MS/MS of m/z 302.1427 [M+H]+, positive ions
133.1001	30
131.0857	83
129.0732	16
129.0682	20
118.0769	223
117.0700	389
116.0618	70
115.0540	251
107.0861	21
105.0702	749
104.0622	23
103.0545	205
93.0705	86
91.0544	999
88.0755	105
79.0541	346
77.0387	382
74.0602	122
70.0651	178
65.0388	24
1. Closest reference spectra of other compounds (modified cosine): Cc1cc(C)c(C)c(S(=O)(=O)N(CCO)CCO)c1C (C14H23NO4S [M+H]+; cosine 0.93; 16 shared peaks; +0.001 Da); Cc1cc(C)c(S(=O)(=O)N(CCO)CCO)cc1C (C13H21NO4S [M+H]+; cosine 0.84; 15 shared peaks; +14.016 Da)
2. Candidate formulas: C14H23NO4S (+2.1 ppm), C12H25F2NOS2 (+2.9 ppm), C11H21F2NO6 (+5.7 ppm), C12H26ClFNO2P (-6.5 ppm), C9H21F2N5O2S (-9.9 ppm); 27 CHNOPSFCl formulas within 10 ppm
3. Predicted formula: C14H23NO4S
4. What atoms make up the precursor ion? C14H24NO4S+
5. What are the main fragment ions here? 118.0769 C9H10+, 117.0700 C9H9+, 115.0540 C9H7+, 88.0755 C4H10NO+, 79.0541 C6H7+, 77.0387 C6H5+, 74.0602 C3H8NO+, 70.0651 C4H8N+
6. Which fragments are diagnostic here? 77.0387 = phenyl
7. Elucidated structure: CC(C)(C)c1ccc(S(=O)(=O)N(CCO)CCO)cc1
8. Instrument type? Bruker timsTOF Pro 2
9. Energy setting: 60 eV
10. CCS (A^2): 169.1
